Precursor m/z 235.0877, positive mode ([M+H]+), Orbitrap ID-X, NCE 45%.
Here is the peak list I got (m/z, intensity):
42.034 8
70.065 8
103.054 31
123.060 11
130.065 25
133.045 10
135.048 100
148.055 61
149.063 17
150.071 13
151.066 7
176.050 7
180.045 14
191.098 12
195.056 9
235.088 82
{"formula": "C12H11FN2O2", "groups": "carboxylic acid; benzene ring; pyrazole; aryl fluoride", "smiles": "Cc1cc(C)n(-c2ccc(C(=O)O)cc2F)n1"}
